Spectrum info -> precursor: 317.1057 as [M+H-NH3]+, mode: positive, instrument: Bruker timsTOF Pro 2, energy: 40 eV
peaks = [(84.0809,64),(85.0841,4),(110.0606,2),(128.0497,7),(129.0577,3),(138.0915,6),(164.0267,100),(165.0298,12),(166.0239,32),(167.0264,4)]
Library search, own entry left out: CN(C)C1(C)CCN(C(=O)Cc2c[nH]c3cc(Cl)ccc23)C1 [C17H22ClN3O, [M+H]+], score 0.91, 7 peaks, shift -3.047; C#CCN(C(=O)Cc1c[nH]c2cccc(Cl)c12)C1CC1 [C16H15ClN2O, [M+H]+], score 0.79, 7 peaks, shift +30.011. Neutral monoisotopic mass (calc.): 333.1244. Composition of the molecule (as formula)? C17H20ClN3O2. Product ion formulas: 164.0267 C9H7ClN+; 138.0915 C8H12NO+; 129.0577 C9H7N+; 128.0497 C9H6N+; 84.0809 C5H10N+. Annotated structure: NC(=O)C1CCCCN1C(=O)CCn1ccc2cc(Cl)ccc21. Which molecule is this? 1-[3-(5-chloro-1H-indol-1-yl)propanoyl]piperidine-2-carboxamide.
